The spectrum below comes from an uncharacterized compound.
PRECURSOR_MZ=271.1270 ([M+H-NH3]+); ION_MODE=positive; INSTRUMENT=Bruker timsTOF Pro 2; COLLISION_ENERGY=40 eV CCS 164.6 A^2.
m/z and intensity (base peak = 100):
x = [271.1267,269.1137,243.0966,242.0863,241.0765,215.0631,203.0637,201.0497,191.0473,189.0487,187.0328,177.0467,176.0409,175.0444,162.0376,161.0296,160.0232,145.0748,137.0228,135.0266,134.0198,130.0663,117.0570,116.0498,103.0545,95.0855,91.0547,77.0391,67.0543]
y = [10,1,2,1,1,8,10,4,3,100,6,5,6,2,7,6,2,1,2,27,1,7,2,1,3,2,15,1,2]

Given [M+H-NH3]+, one obtains M = 271.1270 + 16.0193 = 287.1463 Da.
There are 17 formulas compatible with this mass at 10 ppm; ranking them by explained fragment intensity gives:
C16H21N3S +2.3 ppm, 82%
C15H23ClFNO +3.7 ppm, 64%
C14H23FNO2P +4.3 ppm, 63%
C10H20F3N3O3 +2.1 ppm, 60%
Result: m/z 162.0376 explained (C9H8NS+, C16H21N3S); not explained (C15H23ClFNO).
The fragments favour C16H21N3S (+2.3 ppm; RDBE 8).
Fragment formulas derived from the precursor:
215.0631 C12H11N2S+, loss of C4H8
203.0637 C11H11N2S+, loss of C5H8
189.0487 C10H9N2S+, loss of C6H10
187.0328 C10H7N2S+, loss of C6H12
177.0467 C9H9N2S+, loss of C7H10
176.0409 C9H8N2S+, loss of C7H11
162.0376 C9H8NS+, loss of C7H11N
161.0296 C9H7NS+, loss of C7H12N
91.0547 C7H7+, loss of C9H12N2S
We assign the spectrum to 2-[1-(5-phenyl-1,3-thiazol-2-yl)piperidin-4-yl]ethan-1-amine, formula C16H21N3S, SMILES NCCC1CCN(c2ncc(-c3ccccc3)s2)CC1.
Alternative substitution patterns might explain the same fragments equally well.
